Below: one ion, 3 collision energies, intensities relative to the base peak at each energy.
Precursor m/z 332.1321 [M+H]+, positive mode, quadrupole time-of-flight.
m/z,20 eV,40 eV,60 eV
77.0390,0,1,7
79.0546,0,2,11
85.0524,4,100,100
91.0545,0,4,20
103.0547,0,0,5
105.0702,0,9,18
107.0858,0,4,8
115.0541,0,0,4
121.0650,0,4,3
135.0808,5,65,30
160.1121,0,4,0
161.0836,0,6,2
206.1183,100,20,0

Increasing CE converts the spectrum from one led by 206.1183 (C12H16NO2+) to one led by 85.0524 (C4H7NO+).
FRAGMENTS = 206.1183 C12H16NO2+, 135.0808 C9H11O+, 105.0702 C8H9+, 91.0545 C7H7+, 85.0524 C4H7NO+, 79.0546 C6H7+
FORMULA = C18H21NO3S
SMILES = Cc1ccc(C)c(OCC(=O)NCCS(=O)c2ccccc2)c1
